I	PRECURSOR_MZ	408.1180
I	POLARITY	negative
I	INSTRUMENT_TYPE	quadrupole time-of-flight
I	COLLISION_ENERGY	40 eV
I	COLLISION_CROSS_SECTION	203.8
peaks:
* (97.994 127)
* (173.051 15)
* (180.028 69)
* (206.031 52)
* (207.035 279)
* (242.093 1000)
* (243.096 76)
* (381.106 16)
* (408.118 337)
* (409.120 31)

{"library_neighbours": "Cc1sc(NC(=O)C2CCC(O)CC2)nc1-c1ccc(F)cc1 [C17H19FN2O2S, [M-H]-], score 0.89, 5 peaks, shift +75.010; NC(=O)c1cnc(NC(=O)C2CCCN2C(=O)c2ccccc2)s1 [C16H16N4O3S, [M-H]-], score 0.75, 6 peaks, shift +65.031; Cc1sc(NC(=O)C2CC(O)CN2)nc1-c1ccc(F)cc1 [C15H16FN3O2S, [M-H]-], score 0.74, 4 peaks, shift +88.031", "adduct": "[M-H]-", "candidate_formulas": "C22H20FN3O2S (-1.8 ppm), C20H14F3N7 (-2.4 ppm), C13H19F3N7O3P (+3.3 ppm), C20H25FNO3PS (-5.9 ppm), C12H23F3N3O7P (+6.6 ppm); 172 CHNOPSFCl formulas within 10 ppm", "formula": "C22H20FN3O2S", "fragments": "206.031 C10H7FN2S-; 97.994 C3H2N2S-", "smiles": "c1cc(F)ccc1Cc1cnc(NC(=O)C2CCCN2C(=O)c2ccccc2)s1"}
